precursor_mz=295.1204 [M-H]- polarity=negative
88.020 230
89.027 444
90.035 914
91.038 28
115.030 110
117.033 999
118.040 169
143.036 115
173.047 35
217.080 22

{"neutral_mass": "296.1273", "formula": "C16H16N4O2", "fragments": "173.047 C8H5N4O-; 143.036 C7H3N4-; 117.033 C8H5O-", "smiles": "COCc1ccccc1CNC(=O)c1ccc2[nH]nnc2c1", "instrument": "Bruker timsTOF Pro 2", "collision_energy": "60 eV", "ccs": "177.8"}
